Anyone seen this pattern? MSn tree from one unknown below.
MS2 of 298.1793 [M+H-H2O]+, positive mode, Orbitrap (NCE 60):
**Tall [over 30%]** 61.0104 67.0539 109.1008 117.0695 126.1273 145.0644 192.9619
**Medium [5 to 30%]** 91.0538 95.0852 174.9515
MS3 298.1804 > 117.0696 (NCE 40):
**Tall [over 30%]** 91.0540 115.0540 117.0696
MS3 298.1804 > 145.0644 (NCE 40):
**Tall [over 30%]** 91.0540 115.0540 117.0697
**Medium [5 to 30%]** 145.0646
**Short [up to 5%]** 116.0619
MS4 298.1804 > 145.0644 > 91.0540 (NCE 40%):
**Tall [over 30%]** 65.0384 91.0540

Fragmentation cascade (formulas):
C19H24NO2+ -(C10H15NO2)-> C9H9+
C19H24NO2+ -(C9H15NO)-> C10H9O+ -(C3H2O)-> C7H7+
- Molecular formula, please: C19H25NO3
- Into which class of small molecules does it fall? Phenylpropanoic acids
- Annotated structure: O=C(O)C(CC(=O)N1CC2CCCCC2C1)Cc1ccccc1
- Identified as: Mitiglinide
